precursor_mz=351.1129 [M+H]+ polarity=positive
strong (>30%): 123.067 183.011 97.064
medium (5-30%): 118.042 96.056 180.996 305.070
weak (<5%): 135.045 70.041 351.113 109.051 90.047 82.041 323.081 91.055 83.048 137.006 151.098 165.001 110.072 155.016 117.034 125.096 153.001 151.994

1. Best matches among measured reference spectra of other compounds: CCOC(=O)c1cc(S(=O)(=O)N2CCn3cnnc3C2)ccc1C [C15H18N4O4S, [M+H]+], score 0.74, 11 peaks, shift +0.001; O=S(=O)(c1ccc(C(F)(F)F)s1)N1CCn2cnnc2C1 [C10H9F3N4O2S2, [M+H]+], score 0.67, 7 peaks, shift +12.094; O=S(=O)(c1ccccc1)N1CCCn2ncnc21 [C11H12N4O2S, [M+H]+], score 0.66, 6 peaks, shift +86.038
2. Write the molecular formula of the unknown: C15H18N4O4S
3. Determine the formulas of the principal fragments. 183.011 C8H7O3S+; 123.067 C5H7N4+; 96.056 C4H6N3+
4. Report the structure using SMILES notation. CCOC(=O)c1ccc(C)c(S(=O)(=O)N2CCn3cnnc3C2)c1
5. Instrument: Bruker timsTOF Pro 2
6. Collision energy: 40 eV
7. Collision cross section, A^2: 182.3
